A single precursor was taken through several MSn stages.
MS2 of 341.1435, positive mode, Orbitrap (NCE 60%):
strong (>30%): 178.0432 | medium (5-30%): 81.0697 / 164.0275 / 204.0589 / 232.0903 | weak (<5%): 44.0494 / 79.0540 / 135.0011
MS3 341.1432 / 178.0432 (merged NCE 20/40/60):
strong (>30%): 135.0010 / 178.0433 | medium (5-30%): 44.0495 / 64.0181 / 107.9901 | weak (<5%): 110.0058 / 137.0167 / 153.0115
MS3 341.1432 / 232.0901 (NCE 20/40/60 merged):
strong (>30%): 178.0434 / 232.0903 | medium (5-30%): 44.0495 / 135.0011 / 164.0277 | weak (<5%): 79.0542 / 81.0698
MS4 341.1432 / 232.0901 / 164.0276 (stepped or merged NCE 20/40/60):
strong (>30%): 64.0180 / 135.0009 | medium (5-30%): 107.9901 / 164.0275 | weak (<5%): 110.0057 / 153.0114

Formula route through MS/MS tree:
C18H21N4OS+, minus C10H13NO gives C8H8N3S+
C18H21N4OS+, minus C6H7NO gives C12H14N3S+, minus C5H8 gives C7H6N3S+
Question: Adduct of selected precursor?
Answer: [M+H]+
Question: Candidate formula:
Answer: C18H20N4OS
Question: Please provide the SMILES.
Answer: c1ccc(OCC2CCCN(c3ncnc4ccsc34)C2)nc1C
